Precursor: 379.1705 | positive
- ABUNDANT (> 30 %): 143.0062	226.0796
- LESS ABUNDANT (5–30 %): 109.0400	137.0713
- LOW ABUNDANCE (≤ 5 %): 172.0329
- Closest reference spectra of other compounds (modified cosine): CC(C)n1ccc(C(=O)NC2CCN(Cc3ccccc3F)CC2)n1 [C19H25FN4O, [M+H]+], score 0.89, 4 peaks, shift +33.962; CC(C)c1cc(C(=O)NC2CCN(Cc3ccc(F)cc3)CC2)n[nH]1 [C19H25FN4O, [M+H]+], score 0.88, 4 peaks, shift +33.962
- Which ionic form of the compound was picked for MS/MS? [M+H]+
- What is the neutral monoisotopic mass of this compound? 378.1623
- Formula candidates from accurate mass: C19H24ClFN4O (+2.5 ppm), C10H28FN6O4PS (+4.7 ppm), C19H29ClF2OS (+9.7 ppm); 96 CHNOPSFCl formulas within 10 ppm
- Empirical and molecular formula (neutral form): C19H24ClFN4O
- Label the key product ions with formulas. 226.0796 C12H14ClFN+, 143.0062 C7H5ClF+, 137.0713 C7H9N2O+
- Predicted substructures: amide; tertiary amine; benzene ring; piperidine; pyrazole; aryl fluoride; aryl chloride
- Putative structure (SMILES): CCn1nc(C)cc1C(=O)NC1CCN(Cc2c(F)cccc2Cl)CC1
- So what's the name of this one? N-{1-[(2-chloro-6-fluorophenyl)methyl]piperidin-4-yl}-1-ethyl-3-methyl-1H-pyrazole-5-carboxamide
- MS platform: Bruker timsTOF Pro 2
- Energy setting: 40 eV
- CCS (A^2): 187.1
